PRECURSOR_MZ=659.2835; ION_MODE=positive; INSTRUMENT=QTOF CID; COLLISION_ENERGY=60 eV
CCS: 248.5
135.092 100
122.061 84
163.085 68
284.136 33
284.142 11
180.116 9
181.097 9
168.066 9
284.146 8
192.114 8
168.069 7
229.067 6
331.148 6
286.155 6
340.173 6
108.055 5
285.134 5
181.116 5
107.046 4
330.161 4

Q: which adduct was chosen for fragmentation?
[2M+H]+
Chemical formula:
C17H19N3O4
Write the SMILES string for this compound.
O=C(O)C1c2ccoc2CCN1C(=O)Cc1n[nH]c2c1CCCC2
